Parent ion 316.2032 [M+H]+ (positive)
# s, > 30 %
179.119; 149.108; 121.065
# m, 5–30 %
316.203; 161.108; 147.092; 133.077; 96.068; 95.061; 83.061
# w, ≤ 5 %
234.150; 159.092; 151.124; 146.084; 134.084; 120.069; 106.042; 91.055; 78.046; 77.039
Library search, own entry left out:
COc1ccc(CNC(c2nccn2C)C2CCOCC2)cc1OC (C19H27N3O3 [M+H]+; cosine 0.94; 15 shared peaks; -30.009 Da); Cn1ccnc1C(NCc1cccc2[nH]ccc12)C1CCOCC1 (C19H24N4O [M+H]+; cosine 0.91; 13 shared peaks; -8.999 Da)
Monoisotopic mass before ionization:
315.1947
MolecularFormula:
C18H25N3O2
Tentative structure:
COc1ccc(CNC(c2nccn2C)C2CCOCC2)cc1
Instrument:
Bruker timsTOF Pro 2
Collision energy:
20/40/60 eV combined
